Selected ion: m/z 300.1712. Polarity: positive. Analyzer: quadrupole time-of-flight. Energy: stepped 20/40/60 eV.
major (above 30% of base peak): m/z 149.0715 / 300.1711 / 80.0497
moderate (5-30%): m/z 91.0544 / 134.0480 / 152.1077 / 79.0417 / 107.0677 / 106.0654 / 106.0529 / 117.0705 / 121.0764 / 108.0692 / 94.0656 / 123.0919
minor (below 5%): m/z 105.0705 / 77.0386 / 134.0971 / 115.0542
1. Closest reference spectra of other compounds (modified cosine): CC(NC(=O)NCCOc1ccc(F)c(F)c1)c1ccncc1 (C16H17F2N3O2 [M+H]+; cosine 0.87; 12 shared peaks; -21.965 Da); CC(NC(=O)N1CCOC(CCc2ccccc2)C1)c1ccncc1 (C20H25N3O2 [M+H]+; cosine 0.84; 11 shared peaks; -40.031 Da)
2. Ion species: [M+H]+
3. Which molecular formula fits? C17H21N3O2
4. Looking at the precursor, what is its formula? C17H22N3O2+
5. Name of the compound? 3-[(2S)-1-hydroxy-3-phenylpropan-2-yl]-1-[1-(pyridin-4-yl)ethyl]urea
6. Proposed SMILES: c1ccccc1CC(CO)NC(=O)NC(C)c1ccncc1
